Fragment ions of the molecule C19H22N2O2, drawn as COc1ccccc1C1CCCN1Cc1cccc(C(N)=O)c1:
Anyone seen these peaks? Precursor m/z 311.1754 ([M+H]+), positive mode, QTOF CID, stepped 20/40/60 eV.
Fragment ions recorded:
311.1762 (1.000)
161.0969 (0.307)
134.0609 (0.296)
91.0552 (0.118)
146.0736 (0.100)
121.0657 (0.091)
106.0663 (0.080)
131.0500 (0.059)
